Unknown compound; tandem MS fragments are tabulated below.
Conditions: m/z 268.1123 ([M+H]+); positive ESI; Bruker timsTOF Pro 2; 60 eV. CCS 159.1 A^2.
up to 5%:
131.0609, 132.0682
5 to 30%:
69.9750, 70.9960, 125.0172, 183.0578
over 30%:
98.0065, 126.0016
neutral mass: 267.1041
formula: C12H17N3O2S
smiles: CCC1C(=O)N(C)CCN1C(=O)c1cc(C)sn1
name: 3-ethyl-1-methyl-4-(5-methyl-1,2-thiazole-3-carbonyl)piperazin-2-one
